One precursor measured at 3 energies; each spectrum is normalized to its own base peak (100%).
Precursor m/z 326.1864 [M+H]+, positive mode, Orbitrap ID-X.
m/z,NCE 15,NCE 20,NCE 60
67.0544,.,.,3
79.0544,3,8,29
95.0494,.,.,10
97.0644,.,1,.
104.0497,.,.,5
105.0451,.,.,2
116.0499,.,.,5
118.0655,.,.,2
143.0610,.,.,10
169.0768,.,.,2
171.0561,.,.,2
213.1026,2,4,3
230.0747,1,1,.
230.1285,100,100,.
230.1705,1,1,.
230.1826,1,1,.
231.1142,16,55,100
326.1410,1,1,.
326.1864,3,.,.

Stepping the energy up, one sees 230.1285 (C13H16N3O+) lose its lead to 231.1142 (C13H15N2O2+).
From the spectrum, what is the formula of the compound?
C19H23N3O2
Tentative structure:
CC(C)c1cc(C(=O)NC2C=CC(CO)C2)nn1-c1ccccc1
